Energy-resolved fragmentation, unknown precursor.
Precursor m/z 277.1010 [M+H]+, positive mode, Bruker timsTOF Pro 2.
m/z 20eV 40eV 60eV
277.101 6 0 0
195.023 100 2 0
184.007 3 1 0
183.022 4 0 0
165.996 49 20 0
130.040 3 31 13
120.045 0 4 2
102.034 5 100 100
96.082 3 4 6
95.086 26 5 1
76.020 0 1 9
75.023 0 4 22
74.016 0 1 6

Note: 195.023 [C8H7N2O2S+] is the top peak at low CE, replaced by 102.034 [C7H4N+] once the energy is high.
Question: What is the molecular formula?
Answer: C14H16N2O2S
Question: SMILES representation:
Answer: CC1=C(C)CN(S(=O)(=O)c2ccccc2C#N)CC1
